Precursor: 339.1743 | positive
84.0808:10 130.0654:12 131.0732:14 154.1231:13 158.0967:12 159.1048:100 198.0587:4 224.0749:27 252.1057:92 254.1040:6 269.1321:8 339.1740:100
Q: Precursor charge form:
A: [M+H]+
Q: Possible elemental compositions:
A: C14H27FN2O4S (-1.6 ppm), C17H26N2O3S (+1.8 ppm), C12H21F3N6O2 (-2.3 ppm), C18H27O4P (+6.9 ppm); 43 CHNOPSFCl formulas within 10 ppm
Q: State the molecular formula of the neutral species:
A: C17H26N2O3S
Q: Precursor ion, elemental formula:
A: C17H27N2O3S+
Q: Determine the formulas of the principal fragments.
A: 252.1057 C13H18NO2S+, 224.0749 C11H14NO2S+, 159.1048 C11H13N+, 154.1231 C9H16NO+, 131.0732 C9H9N+
Q: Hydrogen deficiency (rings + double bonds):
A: 6
Q: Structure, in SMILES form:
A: CCCC(=O)NC1CCCN(c2ccc(S(=O)(=O)CC)cc2)C1
Q: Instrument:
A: Bruker timsTOF Pro 2
Q: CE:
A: 20/40/60 eV combined
Q: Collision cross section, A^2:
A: 188.8
